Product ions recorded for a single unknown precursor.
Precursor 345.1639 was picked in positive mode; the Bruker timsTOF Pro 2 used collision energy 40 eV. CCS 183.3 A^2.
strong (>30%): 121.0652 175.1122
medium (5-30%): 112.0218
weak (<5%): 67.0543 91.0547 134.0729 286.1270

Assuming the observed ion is [M+H]+, M is 345.1639 - 1.0073 = 344.1566 Da.
Formula: C19H24N2O2S, +2.3 ppm, RDBE 9 (one of 64 candidates at 10 ppm).
Peak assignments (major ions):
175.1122 C12H15O+, loss of C7H10N2OS
121.0652 C8H9O+, loss of C11H16N2OS
112.0218 C5H6NS+, loss of C14H19NO2
67.0543 C5H7+, loss of C14H18N2O2S
What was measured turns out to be COc1ccc(C2(C(=O)N(C)Cc3csc(C)n3)CCCC2)cc1, i.e. C19H24N2O2S.
